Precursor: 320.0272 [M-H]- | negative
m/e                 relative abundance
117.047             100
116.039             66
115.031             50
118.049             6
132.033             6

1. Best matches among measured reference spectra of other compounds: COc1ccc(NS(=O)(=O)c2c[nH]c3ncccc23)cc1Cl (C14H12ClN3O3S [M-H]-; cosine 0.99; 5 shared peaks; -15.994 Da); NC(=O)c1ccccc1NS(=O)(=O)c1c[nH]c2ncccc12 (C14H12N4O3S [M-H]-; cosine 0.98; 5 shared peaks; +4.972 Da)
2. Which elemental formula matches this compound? C14H12ClN3O2S
3. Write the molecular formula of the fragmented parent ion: C14H11ClN3O2S-
4. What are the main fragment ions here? 117.047 C7H5N2-, 116.039 C7H4N2-, 115.031 C7H3N2-
5. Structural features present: aniline nitrogen; sulfonamide; benzene ring; pyridine; aryl chloride
6. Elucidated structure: Cc1cc(Cl)ccc1NS(=O)(=O)c1c[nH]c2ncccc12
7. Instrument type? Bruker timsTOF Pro 2
8. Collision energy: 60 eV
9. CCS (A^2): 165.0
